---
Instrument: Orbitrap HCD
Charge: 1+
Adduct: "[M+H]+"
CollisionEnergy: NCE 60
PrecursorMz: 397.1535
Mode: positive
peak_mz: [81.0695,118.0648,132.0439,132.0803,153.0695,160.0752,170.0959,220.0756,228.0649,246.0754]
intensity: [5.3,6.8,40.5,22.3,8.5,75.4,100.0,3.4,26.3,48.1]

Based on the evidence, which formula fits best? C25H20N2O3
Output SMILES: O=C(Nc1ccccc1-c1ccccc1)c1c(O)c2cccc3c2n(c1=O)CCC3
